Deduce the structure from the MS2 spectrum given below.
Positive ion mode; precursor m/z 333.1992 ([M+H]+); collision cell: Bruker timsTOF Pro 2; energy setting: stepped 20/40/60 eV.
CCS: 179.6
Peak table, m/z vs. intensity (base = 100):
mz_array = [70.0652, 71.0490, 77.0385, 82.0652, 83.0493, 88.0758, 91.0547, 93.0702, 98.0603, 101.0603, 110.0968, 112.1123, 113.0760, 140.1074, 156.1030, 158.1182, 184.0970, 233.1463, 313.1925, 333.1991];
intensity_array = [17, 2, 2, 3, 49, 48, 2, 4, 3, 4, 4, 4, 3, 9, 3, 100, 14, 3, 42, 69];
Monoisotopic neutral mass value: 332.1911
What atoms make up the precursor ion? C16H27F2N2O3+
Fragment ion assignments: 313.1925 C16H26FN2O3+, 184.0970 C9H14NO3+, 158.1182 C8H16NO2+, 140.1074 C8H14NO+, 112.1123 C7H14N+, 88.0758 C4H10NO+, 83.0493 C5H7O+, 70.0652 C4H8N+
Identify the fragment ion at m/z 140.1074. C8H14NO+
What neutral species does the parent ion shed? FH (hydrogen fluoride) to 313.1925
From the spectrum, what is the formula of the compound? C16H26F2N2O3
In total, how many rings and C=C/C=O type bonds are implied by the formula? 4
List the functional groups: urea; morpholine
What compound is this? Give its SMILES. CC1CN(C(=O)NCC2CCC(F)(F)CC2)CC2(CCOC2)O1
